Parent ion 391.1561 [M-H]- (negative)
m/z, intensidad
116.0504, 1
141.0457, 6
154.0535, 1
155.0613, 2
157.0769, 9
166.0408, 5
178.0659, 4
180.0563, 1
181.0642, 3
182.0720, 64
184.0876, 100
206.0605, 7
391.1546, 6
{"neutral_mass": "392.1637", "candidate_formulas": "C25H20N4O (-0.9 ppm), C16H26ClFN4O4 (+1.8 ppm), C14H30F2N2O4S2 (+4.8 ppm); 57 CHNOPSFCl formulas within 5 ppm", "formula": "C25H20N4O", "smiles": "Cc1ncc(NC(=O)NC2c3ccccc3-c3ccccc32)c(-c2ccccc2)n1", "name": "TrkA-IN-1", "instrument": "Orbitrap ID-X, MSn scans merged into one pseudo-MS2", "collision_energy": "NCE 20/30/40/60 merged"}
